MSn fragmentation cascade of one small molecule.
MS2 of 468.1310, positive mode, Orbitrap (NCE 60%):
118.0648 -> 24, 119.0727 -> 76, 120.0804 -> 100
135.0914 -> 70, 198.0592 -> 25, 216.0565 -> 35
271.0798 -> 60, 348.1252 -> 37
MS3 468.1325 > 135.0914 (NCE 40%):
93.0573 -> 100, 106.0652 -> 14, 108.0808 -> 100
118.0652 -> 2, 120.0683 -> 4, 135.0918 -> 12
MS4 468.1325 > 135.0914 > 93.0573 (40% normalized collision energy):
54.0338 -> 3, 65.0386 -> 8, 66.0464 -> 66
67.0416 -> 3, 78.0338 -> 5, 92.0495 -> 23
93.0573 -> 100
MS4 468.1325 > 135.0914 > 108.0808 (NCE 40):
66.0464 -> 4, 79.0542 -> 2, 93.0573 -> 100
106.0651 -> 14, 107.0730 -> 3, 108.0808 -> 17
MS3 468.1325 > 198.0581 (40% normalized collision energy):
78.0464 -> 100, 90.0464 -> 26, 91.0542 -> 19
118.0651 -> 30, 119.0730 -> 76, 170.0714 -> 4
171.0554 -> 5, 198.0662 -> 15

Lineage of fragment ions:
C20H21F3N5O3S+ -(C12H10F3N3O3S)-> C8H11N2+ -(C2H4N)-> C6H7N+
C20H21F3N5O3S+ -(C12H10F3N3O3S)-> C8H11N2+ -(CHN)-> C7H10N+
C20H21F3N5O3S+ -(C11H9F3N4O)-> C9H12NO2S+
1. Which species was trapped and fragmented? [M+H]+
2. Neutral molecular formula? C20H20F3N5O3S
3. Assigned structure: CN(c1cccc(CNc2nc(Nc3ccc(O)cc3)ncc2C(F)(F)F)c1)S(C)(=O)=O
